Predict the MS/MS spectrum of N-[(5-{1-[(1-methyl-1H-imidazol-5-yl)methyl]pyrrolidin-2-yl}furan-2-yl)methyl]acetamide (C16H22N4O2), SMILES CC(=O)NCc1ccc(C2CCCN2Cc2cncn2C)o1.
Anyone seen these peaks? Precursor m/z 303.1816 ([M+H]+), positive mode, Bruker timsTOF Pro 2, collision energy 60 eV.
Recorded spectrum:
[77.0388|6 C6H5+, 79.0545|7 C6H7+, 83.0609|11 C4H7N2+, 91.0546|4 C7H7+, 95.0609|100 C5H7N2+, 103.0547|5 C8H7+, 105.0340|8 C7H5O+, 105.0703|4 C8H9+, 109.0401|5, 120.0815|7 C8H10N+, 133.0655|35 C9H9O+, 136.0762|5 C8H10NO+]
Ion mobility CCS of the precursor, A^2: 164.7
